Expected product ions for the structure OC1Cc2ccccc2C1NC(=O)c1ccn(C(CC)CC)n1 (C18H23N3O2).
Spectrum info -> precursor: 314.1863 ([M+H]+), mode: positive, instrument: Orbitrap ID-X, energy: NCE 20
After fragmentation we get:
183.1129 (999), 182.1288 (851, C9H16N3O+), 133.0646 (312, C9H9O+), 165.1022 (237, C9H13N2O+), 95.0239 (25, C4H3N2O+), 112.0503 (22, C4H6N3O+)
